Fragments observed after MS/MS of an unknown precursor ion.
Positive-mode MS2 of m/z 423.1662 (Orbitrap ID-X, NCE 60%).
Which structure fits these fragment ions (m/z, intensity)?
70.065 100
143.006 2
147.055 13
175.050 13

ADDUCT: [M+H]+
FORMULA: C22H22N4O5
SMILES: COc1ccc(-c2noc(C3CCCN3C(=O)Nc3ccc4c(c3)OCCO4)n2)cc1
